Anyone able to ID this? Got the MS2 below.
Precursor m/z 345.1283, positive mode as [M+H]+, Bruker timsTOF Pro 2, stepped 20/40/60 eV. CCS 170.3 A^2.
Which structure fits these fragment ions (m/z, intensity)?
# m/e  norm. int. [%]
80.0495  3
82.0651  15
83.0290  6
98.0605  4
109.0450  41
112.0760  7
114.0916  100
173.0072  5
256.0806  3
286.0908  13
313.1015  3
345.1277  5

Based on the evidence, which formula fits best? C15H21FN2O4S
Any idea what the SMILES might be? CNC(=O)C1(COC)CCCN1S(=O)(=O)c1ccc(F)cc1C
